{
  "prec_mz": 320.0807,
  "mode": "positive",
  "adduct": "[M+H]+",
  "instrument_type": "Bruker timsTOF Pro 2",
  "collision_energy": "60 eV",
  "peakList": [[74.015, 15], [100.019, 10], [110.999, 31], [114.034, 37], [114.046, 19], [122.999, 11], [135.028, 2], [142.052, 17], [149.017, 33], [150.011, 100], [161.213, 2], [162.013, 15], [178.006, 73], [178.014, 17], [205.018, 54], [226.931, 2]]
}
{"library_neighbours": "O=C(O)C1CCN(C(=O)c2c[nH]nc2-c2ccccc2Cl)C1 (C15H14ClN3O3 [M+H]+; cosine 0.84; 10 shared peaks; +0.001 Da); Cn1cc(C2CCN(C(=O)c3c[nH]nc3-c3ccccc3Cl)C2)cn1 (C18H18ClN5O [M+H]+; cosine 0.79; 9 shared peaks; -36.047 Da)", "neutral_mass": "319.0724", "formula": "C15H14ClN3O3", "fragments": "205.018 C10H6ClN2O+; 142.052 C6H8NO3+; 110.999 C6H4Cl+; 74.015 C6H2+", "smiles": "O=C(O)C1CCN(C(=O)c2c[nH]nc2-c2cccc(Cl)c2)C1"}
